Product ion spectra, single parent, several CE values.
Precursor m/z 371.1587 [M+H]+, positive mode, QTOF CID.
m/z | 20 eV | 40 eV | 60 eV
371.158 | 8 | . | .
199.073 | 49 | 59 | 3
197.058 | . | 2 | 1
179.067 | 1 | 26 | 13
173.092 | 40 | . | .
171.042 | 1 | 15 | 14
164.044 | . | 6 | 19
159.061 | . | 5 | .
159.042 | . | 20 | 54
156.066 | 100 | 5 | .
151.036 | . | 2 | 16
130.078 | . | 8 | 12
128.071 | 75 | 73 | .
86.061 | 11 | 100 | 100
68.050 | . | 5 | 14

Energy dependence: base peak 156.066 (C7H10NO3+) at low CE -> 86.061 (C4H8NO+) at high CE.
{"fragments": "199.073 C11H10F3+, 179.067 C11H9F2+, 173.092 C7H13N2O3+, 171.042 C9H6F3+, 164.044 C10H6F2+, 159.042 C8H6F3+, 156.066 C7H10NO3+, 151.036 C9H5F2+", "formula": "C18H21F3N2O3", "smiles": "CC(=O)N1CC(O)CC1C(=O)NC1(c2cccc(C(F)(F)F)c2)CCC1"}
